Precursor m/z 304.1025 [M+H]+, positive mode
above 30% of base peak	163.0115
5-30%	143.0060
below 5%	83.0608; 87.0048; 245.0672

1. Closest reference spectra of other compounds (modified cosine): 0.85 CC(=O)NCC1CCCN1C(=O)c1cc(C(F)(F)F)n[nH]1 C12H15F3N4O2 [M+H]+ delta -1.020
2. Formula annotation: C11H12F3N5O2
3. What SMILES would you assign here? CC(=O)NC(C)(C)c1noc(-c2[nH]ncc2C(F)(F)F)n1
4. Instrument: Bruker timsTOF Pro 2
5. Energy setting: 40 eV
6. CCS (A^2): 162.3
